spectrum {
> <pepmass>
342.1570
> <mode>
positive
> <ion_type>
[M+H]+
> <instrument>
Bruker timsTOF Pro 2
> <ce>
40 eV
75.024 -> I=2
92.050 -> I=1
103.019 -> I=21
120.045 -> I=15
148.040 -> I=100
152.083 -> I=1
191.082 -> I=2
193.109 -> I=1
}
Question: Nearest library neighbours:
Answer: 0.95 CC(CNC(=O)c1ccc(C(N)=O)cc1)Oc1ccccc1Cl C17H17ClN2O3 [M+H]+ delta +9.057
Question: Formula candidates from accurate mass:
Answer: C14H28FNO3S2 (+0.8 ppm), C17H19N5O3 (+2.7 ppm), C13H24FNO8 (+3.3 ppm), C12H20ClN9O (+5.2 ppm), C14H23N5O3S (-7.1 ppm); 44 CHNOPSFCl formulas within 10 ppm
Question: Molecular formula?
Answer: C17H19N5O3
Question: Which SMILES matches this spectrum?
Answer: COc1ccnc(N2CCN(C(=O)c3ccc(C(N)=O)cc3)CC2)n1
